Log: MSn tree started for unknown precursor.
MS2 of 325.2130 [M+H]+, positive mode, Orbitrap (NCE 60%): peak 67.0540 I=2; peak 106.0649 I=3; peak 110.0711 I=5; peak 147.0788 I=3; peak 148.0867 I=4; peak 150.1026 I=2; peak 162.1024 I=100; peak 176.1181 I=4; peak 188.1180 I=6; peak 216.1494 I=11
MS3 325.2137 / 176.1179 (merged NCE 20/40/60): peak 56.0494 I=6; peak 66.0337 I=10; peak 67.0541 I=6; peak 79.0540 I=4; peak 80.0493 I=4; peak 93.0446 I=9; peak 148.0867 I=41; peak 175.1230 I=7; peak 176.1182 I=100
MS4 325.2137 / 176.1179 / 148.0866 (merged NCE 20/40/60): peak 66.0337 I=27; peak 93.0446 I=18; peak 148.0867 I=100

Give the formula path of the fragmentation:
C18H25N6+, minus C8H11N3 gives C10H14N3+, minus C2H4 gives C8H10N3+
Question: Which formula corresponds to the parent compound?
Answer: C18H24N6
Question: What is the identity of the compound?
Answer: 6-methyl-N-[1-(5,6,7,8-tetrahydroquinazolin-4-yl)piperidin-4-yl]pyrimidin-4-amine
Question: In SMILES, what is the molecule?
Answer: Cc1cc(NC2CCN(c3ncnc4c3CCCC4)CC2)ncn1
